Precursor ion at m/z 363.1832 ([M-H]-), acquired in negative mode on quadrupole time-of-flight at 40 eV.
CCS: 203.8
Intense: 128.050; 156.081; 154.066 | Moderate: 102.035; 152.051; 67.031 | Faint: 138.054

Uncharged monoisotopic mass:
364.1899
Q: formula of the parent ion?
C21H23N4O2-
Key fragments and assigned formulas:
156.081 C11H10N-, 154.066 C11H8N-, 128.050 C9H6N-
Interpret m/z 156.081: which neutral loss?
C10H13N3O2
Formula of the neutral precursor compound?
C21H24N4O2
In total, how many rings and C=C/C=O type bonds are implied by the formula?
12
Suggested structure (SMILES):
N#Cc1cccc(C2(C(=O)NC3CC(Cn4ccnc4)CC3O)CCC2)c1
